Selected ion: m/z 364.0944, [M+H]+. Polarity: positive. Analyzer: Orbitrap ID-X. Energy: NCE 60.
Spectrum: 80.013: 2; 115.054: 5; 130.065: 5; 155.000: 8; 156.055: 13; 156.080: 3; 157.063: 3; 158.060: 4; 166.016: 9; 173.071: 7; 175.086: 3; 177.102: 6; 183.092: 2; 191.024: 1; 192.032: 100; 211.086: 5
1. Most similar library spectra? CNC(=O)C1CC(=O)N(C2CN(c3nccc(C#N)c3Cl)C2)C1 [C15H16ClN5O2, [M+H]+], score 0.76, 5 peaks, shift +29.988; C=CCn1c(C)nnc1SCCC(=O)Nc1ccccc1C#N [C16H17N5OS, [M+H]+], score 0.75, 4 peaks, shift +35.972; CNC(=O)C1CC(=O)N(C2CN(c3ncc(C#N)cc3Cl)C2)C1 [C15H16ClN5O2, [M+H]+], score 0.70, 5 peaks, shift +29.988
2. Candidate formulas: C10H15F2N9S2 (+3.1 ppm), C19H14ClN5O (-4.3 ppm), C11H23ClFN3O3S2 (+4.9 ppm); 57 CHNOPSFCl formulas within 5 ppm
3. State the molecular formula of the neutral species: C19H14ClN5O
4. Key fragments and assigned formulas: 211.086 C13H11N2O+, 192.032 C9H7ClN3+, 173.071 C10H9N2O+, 166.016 C7H5ClN3+, 156.055 C9H6N3+
5. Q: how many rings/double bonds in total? 15
6. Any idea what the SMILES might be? N#Cc1cnc(N2CC(n3nc(-c4ccccc4)ccc3=O)C2)c(Cl)c1
